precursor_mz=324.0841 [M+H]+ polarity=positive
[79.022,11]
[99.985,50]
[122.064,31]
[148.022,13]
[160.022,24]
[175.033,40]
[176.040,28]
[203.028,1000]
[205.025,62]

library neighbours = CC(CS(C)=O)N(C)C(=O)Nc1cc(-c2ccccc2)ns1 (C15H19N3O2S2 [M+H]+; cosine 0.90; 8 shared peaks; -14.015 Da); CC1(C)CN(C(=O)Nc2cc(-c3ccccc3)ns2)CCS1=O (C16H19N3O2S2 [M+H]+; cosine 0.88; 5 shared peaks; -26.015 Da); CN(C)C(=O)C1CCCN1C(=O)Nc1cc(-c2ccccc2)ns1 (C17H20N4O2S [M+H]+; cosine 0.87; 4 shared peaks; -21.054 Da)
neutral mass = 323.0762
candidate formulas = C14H17N3O2S2 (+1.9 ppm), C9H18ClN7S2 (+4.5 ppm), C15H18NO3PS (+7.2 ppm); 68 CHNOPSFCl formulas within 10 ppm
formula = C14H17N3O2S2
fragments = 203.028 C10H7N2OS+, 175.033 C9H7N2S+, 122.064 C4H12NOS+
smiles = CC(CS(C)=O)NC(=O)Nc1cc(-c2ccccc2)ns1
instrument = Bruker timsTOF Pro 2
collision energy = 40 eV
ccs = 174.1
